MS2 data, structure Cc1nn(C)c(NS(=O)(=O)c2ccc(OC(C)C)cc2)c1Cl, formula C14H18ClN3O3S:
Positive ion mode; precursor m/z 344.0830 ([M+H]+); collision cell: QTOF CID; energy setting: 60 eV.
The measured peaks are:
|| m/z || intensity ||
|| 65.0389 || 4 ||
|| 75.9949 || 3 ||
|| 85.9795 || 2 ||
|| 93.0336 || 13 ||
|| 103.0062 || 4 ||
|| 109.0288 || 5 ||
|| 109.0638 || 3 ||
|| 117.0219 || 15 ||
|| 127.0062 || 3 ||
|| 144.0331 || 100 ||
